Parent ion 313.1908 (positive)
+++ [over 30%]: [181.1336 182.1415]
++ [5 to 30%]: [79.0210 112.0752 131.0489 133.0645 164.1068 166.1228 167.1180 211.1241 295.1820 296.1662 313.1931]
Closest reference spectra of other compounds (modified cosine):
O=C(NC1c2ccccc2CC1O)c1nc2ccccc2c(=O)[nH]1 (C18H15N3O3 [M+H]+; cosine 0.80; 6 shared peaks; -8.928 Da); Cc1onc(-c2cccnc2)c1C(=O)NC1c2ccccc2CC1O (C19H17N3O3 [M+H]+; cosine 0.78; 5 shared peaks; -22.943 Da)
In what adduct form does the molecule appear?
[M+H-H2O]+
Which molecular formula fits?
C19H26N2O3
What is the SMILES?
CC1(C)C2OCCCC2C1(N)C(=O)NC1c2ccccc2CC1O
Which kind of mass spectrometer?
Orbitrap ID-X
CE:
NCE 30%
